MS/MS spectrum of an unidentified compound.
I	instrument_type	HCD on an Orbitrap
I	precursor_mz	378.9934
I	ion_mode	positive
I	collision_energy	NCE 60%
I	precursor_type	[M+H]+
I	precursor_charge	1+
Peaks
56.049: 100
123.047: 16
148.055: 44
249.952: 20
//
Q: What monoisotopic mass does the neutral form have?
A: 377.9877
Q: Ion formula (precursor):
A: C12H13FIN2O3+
Q: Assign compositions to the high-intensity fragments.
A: 249.952 C7H6FIN+; 148.055 C9H7FN+; 123.047 C7H6FN+; 56.049 C3H6N+
Q: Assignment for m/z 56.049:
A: C3H6N+
Q: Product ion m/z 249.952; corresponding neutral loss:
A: C5H7NO3
Q: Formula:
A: C12H12FIN2O3
Q: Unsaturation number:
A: 7
Q: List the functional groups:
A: amide; carbamate; benzene ring; aryl fluoride
Q: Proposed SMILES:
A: CC(=O)NCC1CN(c2ccc(I)c(F)c2)C(=O)O1
